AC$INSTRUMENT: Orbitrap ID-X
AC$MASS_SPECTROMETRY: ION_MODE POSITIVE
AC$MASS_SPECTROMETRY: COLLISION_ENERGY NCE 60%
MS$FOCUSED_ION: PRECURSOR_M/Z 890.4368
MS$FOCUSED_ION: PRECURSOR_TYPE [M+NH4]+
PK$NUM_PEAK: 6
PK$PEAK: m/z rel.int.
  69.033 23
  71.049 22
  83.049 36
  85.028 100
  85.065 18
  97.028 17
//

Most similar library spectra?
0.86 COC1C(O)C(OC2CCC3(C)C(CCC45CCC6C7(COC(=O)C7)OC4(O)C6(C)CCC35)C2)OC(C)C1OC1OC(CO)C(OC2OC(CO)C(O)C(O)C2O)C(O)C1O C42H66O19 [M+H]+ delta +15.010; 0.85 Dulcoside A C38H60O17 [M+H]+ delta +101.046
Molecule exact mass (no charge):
872.4042
Formula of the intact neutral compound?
C42H64O19
Major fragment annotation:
85.028 C4H5O2+; 83.049 C5H7O+; 69.033 C4H5O+
Likely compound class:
Lipids and lipid-like molecules > Steroids and steroid derivatives > Steroid lactones
NP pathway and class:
Terpenoids / Steroids / Cardenolides
Which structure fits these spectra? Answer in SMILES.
COC1C(O)C(OC2CCC3(C=O)C(CCC4C3CCC3(C)C(C5=CC(=O)OC5)CCC43O)C2)OC(C)C1OC1OC(COC2OC(CO)C(O)C(O)C2O)C(O)C(O)C1O
Identify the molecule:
Thevetin A
Occurs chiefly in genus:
Thevetia
